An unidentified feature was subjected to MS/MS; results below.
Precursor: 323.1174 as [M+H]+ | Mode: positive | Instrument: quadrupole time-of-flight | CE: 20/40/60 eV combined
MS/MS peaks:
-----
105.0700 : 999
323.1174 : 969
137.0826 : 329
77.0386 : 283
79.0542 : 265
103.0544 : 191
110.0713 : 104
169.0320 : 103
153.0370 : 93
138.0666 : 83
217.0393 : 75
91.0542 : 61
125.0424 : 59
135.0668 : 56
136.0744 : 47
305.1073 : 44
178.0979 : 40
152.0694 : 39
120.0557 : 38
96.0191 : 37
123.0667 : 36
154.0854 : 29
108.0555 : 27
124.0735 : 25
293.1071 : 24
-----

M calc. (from [M+H]+): 323.1174 - 1.0073 = 322.1101 Da
Tolerance 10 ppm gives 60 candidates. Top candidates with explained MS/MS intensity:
C14H18N4O3S +0.5 ppm, 99%
C11H19FN4O4S -3.0 ppm, 98%
C9H19ClN8OS +3.2 ppm, 95%
Highest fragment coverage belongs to C14H18N4O3S, which deviates by +0.5 ppm and has RDBE 8.
What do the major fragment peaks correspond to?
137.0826 C6H9N4+, loss of C8H10O3S
110.0713 C5H8N3+, loss of C9H11NO3S
105.0700 C8H9+, loss of C6H10N4O3S
103.0544 C8H7+, loss of C6H12N4O3S
77.0386 C6H5+, loss of C8H14N4O3S; phenyl
Putative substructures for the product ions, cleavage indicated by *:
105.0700 *c1ccc(C)cc1C
103.0544 *c1ccc(C)cc1C
Record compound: 2,4-dimethyl-N-[(2R,3S)-2-(1H-1,2,4-triazol-5-yl)oxolan-3-yl]benzene-1-sulfonamide [C14H18N4O3S] Cc1ccc(S(=O)(=O)NC2CCOC2c2ncn[nH]2)c(C)c1
